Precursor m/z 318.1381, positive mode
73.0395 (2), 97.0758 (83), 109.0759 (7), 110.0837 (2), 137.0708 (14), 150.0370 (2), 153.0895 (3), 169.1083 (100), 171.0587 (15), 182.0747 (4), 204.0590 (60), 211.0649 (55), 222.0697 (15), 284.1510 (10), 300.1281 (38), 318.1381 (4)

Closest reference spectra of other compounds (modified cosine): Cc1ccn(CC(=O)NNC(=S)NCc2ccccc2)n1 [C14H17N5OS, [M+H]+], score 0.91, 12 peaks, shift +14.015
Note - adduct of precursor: [M+H]+
Formula: C15H19N5OS
Fragment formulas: 204.0590 C10H10N3S+; 169.1083 C7H13N4O+; 97.0758 C5H9N2+
Does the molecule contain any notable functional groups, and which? amide; aniline nitrogen; benzene ring; pyrazole
Predicted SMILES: Cc1cccc(NC(=S)NNC(=O)Cn2nc(C)cc2C)c1
Instrument: Orbitrap ID-X
CE: 20% (normalized)
